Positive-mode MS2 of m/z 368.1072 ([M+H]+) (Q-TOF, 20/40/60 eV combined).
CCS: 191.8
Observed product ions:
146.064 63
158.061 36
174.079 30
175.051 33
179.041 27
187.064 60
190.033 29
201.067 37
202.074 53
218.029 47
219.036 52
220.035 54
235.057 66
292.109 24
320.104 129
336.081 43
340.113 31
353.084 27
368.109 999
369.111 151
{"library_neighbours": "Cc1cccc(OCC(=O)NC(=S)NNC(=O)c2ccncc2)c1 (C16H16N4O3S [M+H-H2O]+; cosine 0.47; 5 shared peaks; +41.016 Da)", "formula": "C19H17N3O3S", "fragments": "340.113 C18H18N3O2S+; 336.081 C18H14N3O2S+", "smiles": "COc1ccccc1Nc1nc(-c2ccc3c(c2)NC(=O)CO3)c(C)s1"}
